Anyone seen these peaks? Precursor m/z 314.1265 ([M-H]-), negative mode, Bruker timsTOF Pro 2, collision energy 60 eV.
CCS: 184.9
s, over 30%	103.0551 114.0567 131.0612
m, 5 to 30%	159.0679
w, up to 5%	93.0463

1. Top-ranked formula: C15H17N5O3
2. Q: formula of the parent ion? C15H16N5O3-
3. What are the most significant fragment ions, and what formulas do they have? 159.0679 C8H7N4-, 114.0567 C5H8NO2-
4. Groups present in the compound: carboxylic acid; amide; benzene ring; pyrrolidine
5. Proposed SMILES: Cc1ccc(-c2nnn(CC(=O)N3CCCC3C(=O)O)n2)cc1
6. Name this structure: 1-{2-[5-(4-methylphenyl)-2H-1,2,3,4-tetrazol-2-yl]acetyl}pyrrolidine-2-carboxylic acid
